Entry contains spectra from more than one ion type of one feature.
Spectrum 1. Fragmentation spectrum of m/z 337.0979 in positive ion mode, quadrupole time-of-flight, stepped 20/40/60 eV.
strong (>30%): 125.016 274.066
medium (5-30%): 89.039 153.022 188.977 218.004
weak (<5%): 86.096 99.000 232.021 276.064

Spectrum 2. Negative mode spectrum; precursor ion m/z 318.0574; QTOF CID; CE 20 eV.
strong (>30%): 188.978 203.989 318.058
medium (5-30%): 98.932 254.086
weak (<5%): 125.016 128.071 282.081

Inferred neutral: 319.0641 from 337.0979 as [M+NH4]+, 319.0647 from 318.0574 as [M-H]-
Which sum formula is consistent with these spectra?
C13H18ClNO4S
Note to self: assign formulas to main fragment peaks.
from the [M+NH4]+ precursor, 274.066 C12H17ClNO2S+, 218.004 C8H9ClNO2S+, 188.977 C7H6ClO2S+, 125.016 C7H6Cl+, 89.039 C7H5+
Best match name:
(2S)-2-(2-chloro-3-methylbenzenesulfonamido)-4-methylpentanoic acid
Top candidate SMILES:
Cc1cccc(S(=O)(=O)NC(CC(C)C)C(=O)O)c1Cl
